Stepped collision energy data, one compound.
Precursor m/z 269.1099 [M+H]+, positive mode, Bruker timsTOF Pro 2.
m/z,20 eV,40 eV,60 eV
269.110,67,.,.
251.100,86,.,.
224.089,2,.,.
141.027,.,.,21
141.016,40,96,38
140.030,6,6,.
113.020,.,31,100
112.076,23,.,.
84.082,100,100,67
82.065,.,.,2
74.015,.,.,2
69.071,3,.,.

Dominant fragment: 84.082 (C5H10N+) at low energy, 113.020 (C6H3F2+) at high energy.
- Main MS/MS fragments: 251.100 C13H13F2N2O+; 141.016 C7H3F2O+; 113.020 C6H3F2+; 112.076 C6H10NO+; 84.082 C5H10N+
- What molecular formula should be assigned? C13H14F2N2O2
- Propose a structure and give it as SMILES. Fc1ccc(F)cc1C(=O)NC1CCCCNC1=O
